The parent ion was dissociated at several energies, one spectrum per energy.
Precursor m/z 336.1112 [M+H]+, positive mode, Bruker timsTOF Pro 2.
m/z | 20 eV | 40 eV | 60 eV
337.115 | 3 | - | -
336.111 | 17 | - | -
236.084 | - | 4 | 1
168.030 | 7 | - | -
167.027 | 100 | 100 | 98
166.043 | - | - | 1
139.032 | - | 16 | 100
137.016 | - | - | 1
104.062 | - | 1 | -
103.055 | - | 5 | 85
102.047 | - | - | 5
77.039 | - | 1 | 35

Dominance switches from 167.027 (C9H8ClO+) to 139.032 (C8H8Cl+) across the collision energy range.
Top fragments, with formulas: 167.027 C9H8ClO+, 139.032 C8H8Cl+, 103.055 C8H7+, 77.039 C6H5+
Neutral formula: C16H18ClN3O3
Inferred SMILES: Cc1ccc(C(=O)NC2COCC2Oc2cn[nH]c2)c(Cl)c1C
